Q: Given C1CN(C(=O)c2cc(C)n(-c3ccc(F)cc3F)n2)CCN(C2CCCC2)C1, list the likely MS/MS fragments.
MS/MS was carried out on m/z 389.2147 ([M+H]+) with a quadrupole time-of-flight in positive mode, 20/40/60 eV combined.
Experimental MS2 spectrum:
m (5–30 %): [178.035 [C9H4F2N2+],220.069 [C11H8F2N3+],278.111 [C14H14F2N3O+],321.153 [C16H19F2N4O+]]
s (> 30 %): [221.053 [C11H7F2N2O+],389.216 [C21H27F2N4O+]]
